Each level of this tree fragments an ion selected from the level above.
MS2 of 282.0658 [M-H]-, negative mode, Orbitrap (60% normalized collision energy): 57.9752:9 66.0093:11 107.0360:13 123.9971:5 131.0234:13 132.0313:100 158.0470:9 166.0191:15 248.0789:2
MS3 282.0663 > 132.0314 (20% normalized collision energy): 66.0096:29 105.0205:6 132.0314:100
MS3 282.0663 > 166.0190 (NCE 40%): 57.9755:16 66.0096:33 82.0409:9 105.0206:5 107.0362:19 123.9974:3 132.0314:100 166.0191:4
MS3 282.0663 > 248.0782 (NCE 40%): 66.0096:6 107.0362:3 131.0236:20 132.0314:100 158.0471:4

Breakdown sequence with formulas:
C10H12N5O3S- -(C5H10O3S)-> C5H2N5-
C10H12N5O3S- -(C5H8O3)-> C5H4N5S-
C10H12N5O3S- -(H2S)-> C10H10N5O3-
{"formula": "C10H13N5O3S", "smiles": "Nc1nc(S)c2ncn(C3CC(O)C(CO)O3)c2n1"}
